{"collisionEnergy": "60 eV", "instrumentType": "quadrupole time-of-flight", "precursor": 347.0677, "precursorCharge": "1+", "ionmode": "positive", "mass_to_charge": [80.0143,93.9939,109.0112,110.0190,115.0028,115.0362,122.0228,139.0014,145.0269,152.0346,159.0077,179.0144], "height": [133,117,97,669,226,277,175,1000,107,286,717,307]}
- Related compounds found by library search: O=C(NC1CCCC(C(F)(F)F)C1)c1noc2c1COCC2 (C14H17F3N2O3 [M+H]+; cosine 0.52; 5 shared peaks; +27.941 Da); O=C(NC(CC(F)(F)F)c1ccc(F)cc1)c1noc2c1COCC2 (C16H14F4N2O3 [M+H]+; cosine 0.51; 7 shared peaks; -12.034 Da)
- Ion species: [M+H]+
- Candidate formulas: C14H13F3N2O3S (+1.5 ppm), C10H16ClFN2O8 (+7.2 ppm), C14H19ClN2O2S2 (+8.0 ppm); 124 CHNOPSFCl formulas within 10 ppm
- Best-fit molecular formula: C14H13F3N2O3S
- Predicted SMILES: FC(F)(F)c1cc(C(C)NC(=O)c2noc3c2COCC3)cs1
